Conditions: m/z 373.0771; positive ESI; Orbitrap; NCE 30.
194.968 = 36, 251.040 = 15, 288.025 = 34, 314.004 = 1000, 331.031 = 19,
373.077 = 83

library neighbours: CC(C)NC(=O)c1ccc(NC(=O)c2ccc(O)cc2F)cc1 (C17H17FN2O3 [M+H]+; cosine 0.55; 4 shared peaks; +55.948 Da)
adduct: [M+H]+
formula: C19H17ClN2O2S
fragments: 314.004 C16H9ClNO2S+, 288.025 C15H11ClNOS+
smiles: CC(C)NC(=O)c1cccc(NC(=O)c2sc3ccccc3c2Cl)c1
